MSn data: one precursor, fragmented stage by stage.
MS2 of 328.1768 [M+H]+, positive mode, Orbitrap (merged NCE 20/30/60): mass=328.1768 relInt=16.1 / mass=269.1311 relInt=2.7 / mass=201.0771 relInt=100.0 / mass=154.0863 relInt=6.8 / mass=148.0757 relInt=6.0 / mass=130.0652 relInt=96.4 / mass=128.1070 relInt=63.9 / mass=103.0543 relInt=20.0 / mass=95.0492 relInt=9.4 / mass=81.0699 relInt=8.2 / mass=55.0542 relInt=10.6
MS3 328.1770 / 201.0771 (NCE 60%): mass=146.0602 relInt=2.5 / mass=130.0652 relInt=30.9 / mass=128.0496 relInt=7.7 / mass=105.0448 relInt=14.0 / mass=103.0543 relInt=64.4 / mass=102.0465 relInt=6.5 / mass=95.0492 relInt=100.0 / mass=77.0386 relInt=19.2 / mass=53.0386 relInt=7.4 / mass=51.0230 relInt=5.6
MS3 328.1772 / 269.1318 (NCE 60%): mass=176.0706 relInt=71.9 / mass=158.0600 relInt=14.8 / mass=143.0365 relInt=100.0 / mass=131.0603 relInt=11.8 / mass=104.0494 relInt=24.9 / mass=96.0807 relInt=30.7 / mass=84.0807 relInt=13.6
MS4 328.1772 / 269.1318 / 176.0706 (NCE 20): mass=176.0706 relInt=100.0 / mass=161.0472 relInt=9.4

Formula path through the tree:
C17H22N5O2+, minus C7H13NO gives C10H9N4O+
1. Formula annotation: C17H21N5O2
2. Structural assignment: c1cccc(-n2cc(CNC(=O)N3CCC4(CCOC4)C3)nn2)c1
